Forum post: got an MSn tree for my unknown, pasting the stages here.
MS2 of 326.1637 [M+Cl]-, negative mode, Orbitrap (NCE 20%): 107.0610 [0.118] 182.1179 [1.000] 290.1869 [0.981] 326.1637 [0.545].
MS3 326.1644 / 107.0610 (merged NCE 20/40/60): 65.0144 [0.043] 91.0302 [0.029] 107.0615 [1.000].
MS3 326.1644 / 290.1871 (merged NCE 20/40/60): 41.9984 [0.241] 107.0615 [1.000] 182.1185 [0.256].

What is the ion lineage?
C16H25ClN3O2-, minus C10H18ClNO2 gives C6H7N2-
C16H25ClN3O2-, minus ClH gives C16H24N3O2-
1. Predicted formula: C16H25N3O2
2. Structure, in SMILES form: Cc1cnccc1NC(=O)NC(C)(CO)C1CCCCC1
